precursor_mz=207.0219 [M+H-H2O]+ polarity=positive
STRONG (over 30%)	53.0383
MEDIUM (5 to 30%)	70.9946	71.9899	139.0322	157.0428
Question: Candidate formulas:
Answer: C7H10F2N2S2 (-0.7 ppm), C9H8N2O3S (-1.7 ppm), C7H2F2N6O (-2.8 ppm); 8 CHNOPSFCl formulas within 5 ppm
Question: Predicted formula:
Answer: C9H8N2O3S
Question: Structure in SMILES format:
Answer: Cc1sc2ncc(C(=O)O)c(=O)n2c1C
Question: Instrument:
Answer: Orbitrap ID-X
Question: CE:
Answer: NCE 60
